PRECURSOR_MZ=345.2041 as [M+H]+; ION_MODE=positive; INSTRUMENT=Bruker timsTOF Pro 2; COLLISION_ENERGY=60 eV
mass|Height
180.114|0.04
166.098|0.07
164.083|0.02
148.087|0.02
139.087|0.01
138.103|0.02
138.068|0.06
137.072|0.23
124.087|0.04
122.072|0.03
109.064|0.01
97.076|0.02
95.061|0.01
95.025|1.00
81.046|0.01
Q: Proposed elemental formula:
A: C17H24N6O2
Q: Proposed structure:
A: CCCn1cc(C(=O)N2CCOC(c3ccnc(N(C)C)n3)C2)cn1
Q: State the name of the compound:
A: N,N-dimethyl-4-[4-(1-propyl-1H-pyrazole-4-carbonyl)morpholin-2-yl]pyrimidin-2-amine
